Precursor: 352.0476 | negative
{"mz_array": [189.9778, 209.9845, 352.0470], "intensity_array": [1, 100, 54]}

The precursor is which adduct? [M-H]-. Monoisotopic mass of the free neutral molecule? 353.0545. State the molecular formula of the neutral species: C13H14F3NO5S. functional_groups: carboxylic acid, sulfonamide, benzene ring, aryl fluoride. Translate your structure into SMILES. O=C(O)C1(CNS(=O)(=O)c2cc(F)c(F)cc2F)CCOCC1. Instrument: Bruker timsTOF Pro 2. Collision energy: 20 eV. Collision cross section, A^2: 169.3.
